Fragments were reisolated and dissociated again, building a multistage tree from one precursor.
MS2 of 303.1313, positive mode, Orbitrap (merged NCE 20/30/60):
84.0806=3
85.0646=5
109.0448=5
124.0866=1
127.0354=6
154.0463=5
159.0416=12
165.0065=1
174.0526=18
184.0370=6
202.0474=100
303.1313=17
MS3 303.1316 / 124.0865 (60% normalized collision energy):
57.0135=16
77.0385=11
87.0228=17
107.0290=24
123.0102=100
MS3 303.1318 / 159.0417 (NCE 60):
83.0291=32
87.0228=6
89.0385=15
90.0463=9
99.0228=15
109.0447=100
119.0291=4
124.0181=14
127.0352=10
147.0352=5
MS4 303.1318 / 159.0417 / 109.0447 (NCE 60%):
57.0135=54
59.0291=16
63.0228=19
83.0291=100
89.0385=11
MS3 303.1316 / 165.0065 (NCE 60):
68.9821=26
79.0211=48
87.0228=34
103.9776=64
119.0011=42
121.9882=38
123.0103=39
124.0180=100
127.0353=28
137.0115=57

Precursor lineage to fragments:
C14H18F3N2O2+, minus C6H12N2O2 gives C8H6F3+, minus CF2 gives C7H6F+
{"adduct": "[M+H]+", "formula": "C14H17F3N2O2", "smiles": "CNc1ccc(C(F)(F)F)cc1C(=O)NC1(C)CCOC1"}
